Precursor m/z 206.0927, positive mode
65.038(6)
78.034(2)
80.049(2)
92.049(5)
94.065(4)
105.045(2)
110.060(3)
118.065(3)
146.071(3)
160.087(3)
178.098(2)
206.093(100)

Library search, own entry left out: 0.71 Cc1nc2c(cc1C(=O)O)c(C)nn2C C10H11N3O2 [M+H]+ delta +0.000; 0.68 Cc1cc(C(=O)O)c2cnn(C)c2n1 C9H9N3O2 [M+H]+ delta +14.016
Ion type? [M+H]+
Which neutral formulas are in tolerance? C10H11N3O2 (+1.4 ppm), C7H12FN3O3 (-4.1 ppm)
Formula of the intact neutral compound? C10H11N3O2
Precursor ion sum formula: C10H12N3O2+
Annotate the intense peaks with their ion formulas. 146.071 C8H8N3+
Propose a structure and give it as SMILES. Cc1cc(C(=O)O)c2c(C)nn(C)c2n1
Instrument: Orbitrap ID-X
Energy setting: stepped or merged NCE 20/45/60
